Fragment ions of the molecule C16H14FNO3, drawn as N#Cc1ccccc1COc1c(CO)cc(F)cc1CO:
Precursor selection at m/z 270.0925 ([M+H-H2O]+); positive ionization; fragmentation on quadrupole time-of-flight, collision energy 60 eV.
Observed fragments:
strong (>30%): 116.0497 [C8H6N+] 89.0390 [C7H5+] 109.0455 [C7H6F+] 83.0291
medium (5-30%): 91.0546 [C7H7+] 222.0710 [C15H9FN+] 77.0392 137.0393 [C8H6FO+] 97.0455 [C6H6F+] 146.0621
weak (<5%): 196.0697 [C14H9F+] 105.0339 [C7H5O+]
